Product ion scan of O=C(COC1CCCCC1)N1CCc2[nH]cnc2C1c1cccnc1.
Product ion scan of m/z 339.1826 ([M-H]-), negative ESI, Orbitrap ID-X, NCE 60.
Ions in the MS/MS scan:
Intense (> 30 %): 168.0572	74.0247	170.0729	143.0618
Moderate (5–30 %): 41.9984	107.0491	156.1034	141.0462
Faint (≤ 5 %): 116.0508	172.0886	93.0459
